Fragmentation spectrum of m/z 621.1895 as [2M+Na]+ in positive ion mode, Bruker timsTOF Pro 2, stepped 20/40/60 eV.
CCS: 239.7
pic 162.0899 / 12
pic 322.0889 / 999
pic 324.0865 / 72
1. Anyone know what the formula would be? C14H18FNO3S
2. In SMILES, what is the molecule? O=C(CCS(=O)(=O)c1ccccc1F)N1CCCCC1
